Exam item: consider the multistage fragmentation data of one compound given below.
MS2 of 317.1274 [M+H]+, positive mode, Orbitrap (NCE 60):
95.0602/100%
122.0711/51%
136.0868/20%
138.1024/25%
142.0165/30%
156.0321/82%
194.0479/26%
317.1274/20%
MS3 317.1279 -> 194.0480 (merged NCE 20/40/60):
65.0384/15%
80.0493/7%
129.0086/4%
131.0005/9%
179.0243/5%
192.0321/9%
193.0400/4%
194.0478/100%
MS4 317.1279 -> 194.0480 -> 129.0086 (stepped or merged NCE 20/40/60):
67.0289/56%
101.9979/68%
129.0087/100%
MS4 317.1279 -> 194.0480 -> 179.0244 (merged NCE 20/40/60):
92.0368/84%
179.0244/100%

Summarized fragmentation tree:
C15H18ClN6+ -(C6H9N3)-> C9H9ClN3+ -(C5H5)-> C4H4ClN3+
C15H18ClN6+ -(C6H9N3)-> C9H9ClN3+ -(CH3)-> C8H6ClN3+
FORMULA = C15H17ClN6
SMILES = Cc1ccc(N2CC3CN(c4ncc(Cl)cn4)CC3C2)nn1
